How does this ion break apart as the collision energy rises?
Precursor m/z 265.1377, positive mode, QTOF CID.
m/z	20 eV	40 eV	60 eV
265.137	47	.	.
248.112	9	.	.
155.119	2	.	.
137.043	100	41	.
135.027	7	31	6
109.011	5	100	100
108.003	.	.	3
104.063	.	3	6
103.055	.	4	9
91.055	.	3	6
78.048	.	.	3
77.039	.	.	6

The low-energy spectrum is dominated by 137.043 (C8H9S+), the high-energy spectrum by 109.011 (C6H5S+).
1. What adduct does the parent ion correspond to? [M+H]+
2. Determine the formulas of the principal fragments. 137.043 C8H9S+, 135.027 C8H7S+, 109.011 C6H5S+
3. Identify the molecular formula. C14H20N2OS
4. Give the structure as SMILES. NC(=O)C1CCN(CCSc2ccccc2)CC1
